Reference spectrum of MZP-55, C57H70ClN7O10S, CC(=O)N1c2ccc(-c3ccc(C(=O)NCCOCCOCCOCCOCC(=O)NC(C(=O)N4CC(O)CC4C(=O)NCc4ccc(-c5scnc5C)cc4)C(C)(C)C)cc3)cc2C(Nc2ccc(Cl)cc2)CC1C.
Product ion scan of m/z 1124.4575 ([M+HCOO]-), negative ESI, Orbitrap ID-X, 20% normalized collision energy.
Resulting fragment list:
MZ = np.array([86.0068,87.0030,316.1112,439.2239,566.2419,608.2519,1078.4485])
relInt = np.array([10,74,100,10,78,83,51])
